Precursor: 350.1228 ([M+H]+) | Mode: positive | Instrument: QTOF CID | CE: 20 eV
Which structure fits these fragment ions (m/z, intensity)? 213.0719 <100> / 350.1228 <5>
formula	C18H20FNO3S
rdbe	9
groups	amide; sulfone; benzene ring; aryl fluoride
smiles	Fc1cc(-c2ccc(C)cc2)ccc1C(=O)NCCS(=O)(=O)CC
